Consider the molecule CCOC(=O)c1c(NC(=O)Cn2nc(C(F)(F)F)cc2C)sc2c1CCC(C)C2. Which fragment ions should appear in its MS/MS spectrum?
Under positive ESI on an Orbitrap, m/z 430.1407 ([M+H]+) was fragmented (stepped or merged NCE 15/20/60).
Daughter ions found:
strong (>30%): 206.063 234.058 384.099
medium (5-30%): 224.074 430.139
weak (<5%): 164.016
